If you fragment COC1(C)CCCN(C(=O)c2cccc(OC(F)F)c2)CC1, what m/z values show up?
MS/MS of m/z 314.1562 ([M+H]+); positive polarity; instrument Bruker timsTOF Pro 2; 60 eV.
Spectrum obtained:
# Tall (>30%)
95.0296 [C6H4F+], 143.0310 [C7H5F2O+], 171.0273
# Medium (5-30%)
75.0229 [C6H3+], 92.0259 [C6H4O+], 115.0359 [C6H5F2+]
# Short (<5%)
74.0149 [C6H2+], 93.0337 [C6H5O+]
Ion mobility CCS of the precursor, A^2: 167.9
